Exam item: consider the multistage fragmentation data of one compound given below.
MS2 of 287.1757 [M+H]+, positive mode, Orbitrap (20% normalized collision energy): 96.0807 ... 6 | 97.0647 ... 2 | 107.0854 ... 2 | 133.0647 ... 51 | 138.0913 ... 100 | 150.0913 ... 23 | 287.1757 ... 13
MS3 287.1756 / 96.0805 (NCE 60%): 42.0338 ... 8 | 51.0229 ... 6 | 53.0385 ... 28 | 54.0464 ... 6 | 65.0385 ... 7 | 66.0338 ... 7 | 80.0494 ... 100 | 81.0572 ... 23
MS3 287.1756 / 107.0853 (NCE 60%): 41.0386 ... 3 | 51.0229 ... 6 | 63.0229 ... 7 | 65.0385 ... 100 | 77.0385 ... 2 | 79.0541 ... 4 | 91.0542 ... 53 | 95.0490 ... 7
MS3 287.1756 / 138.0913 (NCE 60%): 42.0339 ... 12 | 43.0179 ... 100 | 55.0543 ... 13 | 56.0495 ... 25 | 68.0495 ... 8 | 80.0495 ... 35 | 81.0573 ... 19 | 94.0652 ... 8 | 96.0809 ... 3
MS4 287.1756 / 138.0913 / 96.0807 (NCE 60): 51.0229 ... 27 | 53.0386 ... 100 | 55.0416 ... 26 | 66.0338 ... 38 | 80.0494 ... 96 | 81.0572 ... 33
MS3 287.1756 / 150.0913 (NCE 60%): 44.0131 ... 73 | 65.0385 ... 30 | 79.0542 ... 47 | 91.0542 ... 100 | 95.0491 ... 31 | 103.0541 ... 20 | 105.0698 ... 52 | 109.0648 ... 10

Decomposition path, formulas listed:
C17H23N2O2+, minus C11H13NO2 gives C6H10N+
C17H23N2O2+, minus C9H12N2O2 gives C8H11+
C17H23N2O2+, minus C9H11NO gives C8H12NO+, minus C2H2O gives C6H10N+
C17H23N2O2+, minus C8H11NO gives C9H12NO+
Provide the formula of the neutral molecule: C17H22N2O2. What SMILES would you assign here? CCC(NC(=O)c1ccc(C)cc1C)c1c(C)noc1C.
